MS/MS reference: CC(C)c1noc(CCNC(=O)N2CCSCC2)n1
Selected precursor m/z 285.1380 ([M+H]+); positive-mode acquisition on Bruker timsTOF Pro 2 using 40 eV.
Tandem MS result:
STRONG, above 30% of base peak	130.033 [C5H8NOS+]	104.053 [C4H10NS+]	87.027 [C4H7S+]
MEDIUM, 5-30%	139.087 [C7H11N2O+]	102.001 [C3H4NOS+]	98.024	85.011 [C4H5S+]	76.022 [C2H6NS+]	70.029 [C3H4NO+]
WEAK, below 5%	140.046 [C5H6N3O2+]	85.077 [C4H9N2+]
Collision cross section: 168.3
